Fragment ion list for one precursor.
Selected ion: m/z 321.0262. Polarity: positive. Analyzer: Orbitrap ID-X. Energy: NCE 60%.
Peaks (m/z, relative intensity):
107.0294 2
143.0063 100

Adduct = [M+H]+
Neutral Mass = 320.0186
Fragments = 143.0063 C7H5ClF+
Formula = C15H10ClFN2OS
Smiles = Fc1cccc(Cl)c1CSc1nnc(-c2ccccc2)o1
